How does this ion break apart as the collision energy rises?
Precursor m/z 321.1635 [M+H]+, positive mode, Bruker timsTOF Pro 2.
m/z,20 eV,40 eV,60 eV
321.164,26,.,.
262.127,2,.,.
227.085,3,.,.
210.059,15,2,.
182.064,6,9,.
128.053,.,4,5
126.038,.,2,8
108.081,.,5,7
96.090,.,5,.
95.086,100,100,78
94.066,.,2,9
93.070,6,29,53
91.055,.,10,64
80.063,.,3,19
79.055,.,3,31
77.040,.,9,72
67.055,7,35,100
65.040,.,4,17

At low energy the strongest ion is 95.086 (C7H11+), but at high energy 67.055 (C5H7+) outgrows it.
1. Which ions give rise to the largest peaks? 210.059 C10H12NO2S+; 95.086 C7H11+; 93.070 C7H9+; 91.055 C7H7+; 80.063 C6H8+; 79.055 C6H7+; 77.040 C6H5+; 67.055 C5H7+
2. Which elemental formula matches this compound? C17H24N2O2S
3. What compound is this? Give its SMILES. O=C(CSCc1noc2c1CCCC2)NC(C1CC1)C1CC1
